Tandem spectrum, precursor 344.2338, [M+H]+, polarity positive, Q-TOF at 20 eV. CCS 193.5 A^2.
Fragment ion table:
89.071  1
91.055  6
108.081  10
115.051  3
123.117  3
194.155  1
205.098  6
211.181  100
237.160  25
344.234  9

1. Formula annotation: C20H29N3O2
2. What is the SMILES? CC(NC(=O)CCNC(=O)NCc1ccccc1)C1CC2CCC1C2
